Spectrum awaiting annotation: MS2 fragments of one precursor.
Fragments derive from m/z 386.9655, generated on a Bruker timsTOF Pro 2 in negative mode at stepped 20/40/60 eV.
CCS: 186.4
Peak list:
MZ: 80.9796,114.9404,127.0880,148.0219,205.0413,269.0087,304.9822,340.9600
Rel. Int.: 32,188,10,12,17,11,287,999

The [M+HCOO]- assignment implies a neutral mass of 386.9655 - 44.9982 = 341.9673 Da.
Accurate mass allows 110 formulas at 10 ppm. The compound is C10H12Cl2N2O3S2 (+1.9 ppm, 5 rings plus double bonds).
Assigned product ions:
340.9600 C10H11Cl2N2O3S2-, loss of formic acid from the adduct (CH2O2)
304.9822 C10H10ClN2O3S2-, loss of CH3ClO2
114.9404 C4ClS-, loss of C7H13ClN2O5S
80.9796 C4HS-, loss of C7H12Cl2N2O5S
Here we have 1-[(2,5-dichlorothiophen-3-yl)sulfonyl]-N-methylpyrrolidine-3-carboxamide, C10H12Cl2N2O3S2, whose SMILES is CNC(=O)C1CCN(S(=O)(=O)c2cc(Cl)sc2Cl)C1.
